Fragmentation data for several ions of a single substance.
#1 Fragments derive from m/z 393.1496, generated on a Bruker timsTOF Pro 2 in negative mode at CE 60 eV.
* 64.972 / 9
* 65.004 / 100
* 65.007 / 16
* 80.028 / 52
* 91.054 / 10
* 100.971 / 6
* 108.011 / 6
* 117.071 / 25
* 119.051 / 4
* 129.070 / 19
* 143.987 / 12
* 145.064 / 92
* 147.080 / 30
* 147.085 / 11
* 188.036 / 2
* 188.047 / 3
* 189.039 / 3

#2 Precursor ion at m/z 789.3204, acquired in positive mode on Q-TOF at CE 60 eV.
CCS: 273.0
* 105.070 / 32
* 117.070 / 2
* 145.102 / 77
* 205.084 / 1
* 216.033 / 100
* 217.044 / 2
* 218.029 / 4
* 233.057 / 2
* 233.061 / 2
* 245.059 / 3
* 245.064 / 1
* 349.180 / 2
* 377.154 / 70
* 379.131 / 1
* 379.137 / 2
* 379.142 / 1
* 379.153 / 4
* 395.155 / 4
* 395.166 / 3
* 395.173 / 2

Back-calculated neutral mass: 394.1569 from 393.1496 as [M-H]-, 394.1566 from 789.3204 as [2M+H]+.
1. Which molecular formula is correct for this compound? C19H26N2O5S
2. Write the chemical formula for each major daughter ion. from the [2M+H]+ precursor, 216.033 C8H10NO4S+; 145.102 C11H13+; 105.070 C8H9+
3. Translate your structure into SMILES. Cc1ccc(CC(CO)CNC(=O)c2cc(S(=O)(=O)N(C)C)c(C)o2)cc1
